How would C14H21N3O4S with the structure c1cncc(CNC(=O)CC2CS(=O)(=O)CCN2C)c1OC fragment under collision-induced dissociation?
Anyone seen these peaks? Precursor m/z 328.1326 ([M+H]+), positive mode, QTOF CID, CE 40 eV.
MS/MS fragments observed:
ions <- data.frame(mz = c(148.043, 106.066, 181.097, 122.060, 149.071, 136.076, 150.039, 92.050, 83.073, 120.012, 84.081, 82.065, 164.072, 137.075, 139.087),
  ab = c(1.00, 0.23, 0.15, 0.15, 0.13, 0.10, 0.06, 0.06, 0.05, 0.05, 0.05, 0.04, 0.03, 0.03, 0.02),
  annotation = c("C5H10NO2S+", "C7H8N+", "C9H13N2O2+", "C7H8NO+", "C8H9N2O+", "C8H10NO+", NA, "C6H6N+", "C5H9N+", "C3H6NO2S+", "C5H10N+", "C5H8N+", "C9H10NO2+", NA, "C7H11N2O+"))
